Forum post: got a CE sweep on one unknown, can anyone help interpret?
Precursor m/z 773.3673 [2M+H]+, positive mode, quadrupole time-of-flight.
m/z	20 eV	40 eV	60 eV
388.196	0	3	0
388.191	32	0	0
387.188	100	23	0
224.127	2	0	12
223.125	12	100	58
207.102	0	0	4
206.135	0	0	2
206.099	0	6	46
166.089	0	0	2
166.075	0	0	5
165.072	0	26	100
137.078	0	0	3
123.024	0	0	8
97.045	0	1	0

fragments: 387.188 C22H25F2N2O2+
formula: C22H24F2N2O2
smiles: O=C(c1ccccc1F)N1CCC(NC2CCCOc3cc(F)ccc32)CC1
name: N-(8-fluoro-2,3,4,5-tetrahydro-1-benzoxepin-5-yl)-1-(2-fluorobenzoyl)piperidin-4-amine
